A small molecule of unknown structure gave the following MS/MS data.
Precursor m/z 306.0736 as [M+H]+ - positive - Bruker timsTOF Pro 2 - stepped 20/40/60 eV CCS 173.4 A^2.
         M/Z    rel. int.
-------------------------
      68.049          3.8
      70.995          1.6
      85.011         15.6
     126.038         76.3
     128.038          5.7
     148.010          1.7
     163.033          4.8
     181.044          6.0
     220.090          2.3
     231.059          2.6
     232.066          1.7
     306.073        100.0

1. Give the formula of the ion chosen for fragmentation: C14H16N3OS2+
2. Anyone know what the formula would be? C14H15N3OS2
3. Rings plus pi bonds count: 9
4. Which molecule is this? 3-[(2,4-dimethyl-1,3-thiazol-5-yl)methyl]-6-ethyl-3H,4H-thieno[2,3-d]pyrimidin-4-one
5. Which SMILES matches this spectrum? c1nc2sc(CC)cc2c(=O)n1Cc1sc(C)nc1C
